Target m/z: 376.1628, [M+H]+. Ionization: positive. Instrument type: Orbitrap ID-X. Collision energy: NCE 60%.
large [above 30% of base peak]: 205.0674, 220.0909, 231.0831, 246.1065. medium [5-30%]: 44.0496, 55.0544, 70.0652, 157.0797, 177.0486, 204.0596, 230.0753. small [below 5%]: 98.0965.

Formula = C18H25N5S2
Smiles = N1=C(N2CCN(c3ncnc4sc(C(C)C)cc34)CC2)SC(C)(C)C1
Name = MI-3
